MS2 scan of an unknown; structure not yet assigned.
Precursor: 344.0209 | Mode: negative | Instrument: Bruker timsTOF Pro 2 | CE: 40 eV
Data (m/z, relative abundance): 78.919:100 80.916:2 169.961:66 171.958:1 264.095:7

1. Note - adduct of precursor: [M-H]-
2. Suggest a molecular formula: C16H13BrFN3
3. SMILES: Fc1ccc(-c2n[nH]cc2CNc2ccc(Br)cc2)cc1
